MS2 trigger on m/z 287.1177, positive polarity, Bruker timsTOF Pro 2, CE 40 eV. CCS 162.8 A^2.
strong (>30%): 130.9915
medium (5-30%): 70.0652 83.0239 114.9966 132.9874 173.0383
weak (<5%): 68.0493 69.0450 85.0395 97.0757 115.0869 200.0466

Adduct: [M+H]+
Formula: C11H18N4O3S
Smiles: CC(C)n1cc(S(=O)(=O)N(CC(N)=O)C2CC2)cn1
Name: 2-[N-cyclopropyl-1-(propan-2-yl)-1H-pyrazole-4-sulfonamido]acetamide
